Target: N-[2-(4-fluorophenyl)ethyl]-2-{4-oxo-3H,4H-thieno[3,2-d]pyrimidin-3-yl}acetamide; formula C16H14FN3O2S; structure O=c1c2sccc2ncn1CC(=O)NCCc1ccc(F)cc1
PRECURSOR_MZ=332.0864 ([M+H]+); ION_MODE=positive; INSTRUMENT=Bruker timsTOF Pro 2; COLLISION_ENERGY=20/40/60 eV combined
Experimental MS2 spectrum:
mz 103.0546 | height 0.14 | assignment C8H7+; mz 109.0452 | height 0.17 | assignment C7H6F+; mz 123.0610 | height 0.28 | assignment C8H8F+; mz 135.0017 | height 0.10 | assignment C6H3N2S+; mz 153.0124 | height 0.70; mz 165.0122 | height 0.12 | assignment C7H5N2OS+; mz 193.0071 | height 0.10 | assignment C8H5N2O2S+; mz 332.0868 | height 1.00 | assignment C16H15FN3O2S+.
